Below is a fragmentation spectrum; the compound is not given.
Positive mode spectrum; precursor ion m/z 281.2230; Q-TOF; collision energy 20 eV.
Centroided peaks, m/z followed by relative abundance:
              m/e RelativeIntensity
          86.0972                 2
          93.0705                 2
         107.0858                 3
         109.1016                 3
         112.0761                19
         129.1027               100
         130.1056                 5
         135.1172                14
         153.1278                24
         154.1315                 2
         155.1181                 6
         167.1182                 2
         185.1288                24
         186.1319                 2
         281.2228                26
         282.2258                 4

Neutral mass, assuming [M+H]+: 281.2230 - 1.0073 = 280.2157 Da.
With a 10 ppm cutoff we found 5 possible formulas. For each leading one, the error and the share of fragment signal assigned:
C9H28N8S -0.1 ppm, 0%
C16H28N2O2 +2.3 ppm, 93%
C11H29ClN6 +5.4 ppm, 0%
C9H25FN8O +7.8 ppm, 54%
Top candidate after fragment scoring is C16H28N2O2 at +2.3 ppm with RDBE 4.
Can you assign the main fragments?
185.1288 C9H17N2O2+, loss of C7H12
153.1278 C10H17O+, loss of C6H12N2O
135.1172 C10H15+, loss of C6H14N2O2
129.1027 C6H13N2O+, loss of C10H16O
112.0761 C6H10NO+, loss of C10H19NO
Cleaved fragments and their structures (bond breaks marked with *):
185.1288 *OCCC(*)NC(=O)N(C)C1CCC1
153.1278 *C1CCOC2(CCCCC2)C1
129.1027 *NC(=O)N(C)C1CCC1
112.0761 *C(=O)N(C)C1CCC1
Match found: C16H28N2O2 / CN(C(=O)NC1CCOC2(CCCCC2)C1)C1CCC1
